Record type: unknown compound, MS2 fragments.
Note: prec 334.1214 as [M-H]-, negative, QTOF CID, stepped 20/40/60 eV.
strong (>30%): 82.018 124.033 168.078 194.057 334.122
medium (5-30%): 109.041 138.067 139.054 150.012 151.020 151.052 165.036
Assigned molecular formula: C16H18FN3O4. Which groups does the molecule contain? amide; methoxy; benzene ring; pyrazole; aryl fluoride. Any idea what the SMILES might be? COc1ccc(F)cc1CC(=O)NC1COCC1Oc1cn[nH]c1. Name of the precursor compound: 2-(5-fluoro-2-methoxyphenyl)-N-[(3S,4S)-4-(1H-pyrazol-4-yloxy)oxolan-3-yl]acetamide.
